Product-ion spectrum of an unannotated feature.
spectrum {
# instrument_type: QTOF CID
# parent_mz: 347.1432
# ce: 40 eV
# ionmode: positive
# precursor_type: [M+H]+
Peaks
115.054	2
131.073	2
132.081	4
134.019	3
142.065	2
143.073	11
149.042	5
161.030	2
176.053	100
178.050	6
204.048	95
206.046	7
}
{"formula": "C18H22N2O3S", "rdbe": "9", "name": "methyl 1-[4,5-dimethyl-2-(1H-pyrrol-1-yl)thiophene-3-carbonyl]piperidine-4-carboxylate", "smiles": "COC(=O)C1CCN(C(=O)c2c(-n3cccc3)sc(C)c2C)CC1"}
